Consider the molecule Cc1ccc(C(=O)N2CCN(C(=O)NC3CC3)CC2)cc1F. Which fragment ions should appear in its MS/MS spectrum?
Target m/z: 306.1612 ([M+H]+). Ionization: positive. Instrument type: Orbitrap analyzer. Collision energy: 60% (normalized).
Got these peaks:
strong (>30%): 137.0396 [C8H6FO+] 109.0446 [C7H6F+]
medium (5-30%): 137.0507 127.0551
weak (<5%): 83.0289
